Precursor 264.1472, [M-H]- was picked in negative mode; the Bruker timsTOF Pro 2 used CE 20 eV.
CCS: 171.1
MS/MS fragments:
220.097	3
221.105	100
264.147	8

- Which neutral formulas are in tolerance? C9H20FN5O3 (-2.0 ppm), C12H19N5O2 (+2.3 ppm), C12H27NOS2 (+4.0 ppm), C11H24ClN3O2 (-4.6 ppm), C11H23NO6 (+7.3 ppm); 7 CHNOPSFCl formulas within 10 ppm
- Give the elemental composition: C12H19N5O2
- Give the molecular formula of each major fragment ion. 221.105 C10H13N4O2-, 220.097 C10H12N4O2-
- Functional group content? amide, urea, pyrazole
- Please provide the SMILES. CC(C)n1ccc(CNC(=O)C2CN(C)C(=O)N2)n1
